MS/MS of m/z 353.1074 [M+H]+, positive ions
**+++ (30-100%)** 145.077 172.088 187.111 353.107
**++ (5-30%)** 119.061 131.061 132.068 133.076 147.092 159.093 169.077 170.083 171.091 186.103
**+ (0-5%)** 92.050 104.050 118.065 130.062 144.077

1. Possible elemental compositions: C10H24Cl2FN4O2P (+0.9 ppm), C18H16N4O2S (+2.1 ppm), C21H18FO2P (-7.7 ppm), C11H17FN4O8 (-8.3 ppm), C10H23F2N2O5PS (-9.1 ppm); 113 CHNOPSFCl formulas within 10 ppm
2. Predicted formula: C18H16N4O2S
3. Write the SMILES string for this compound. c1(C#N)cccc(S(=O)(=O)Nc2ccccc2-n2nc(C)cc2C)c1
4. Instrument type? Bruker timsTOF Pro 2
5. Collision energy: stepped 20/40/60 eV
6. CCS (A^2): 179.0
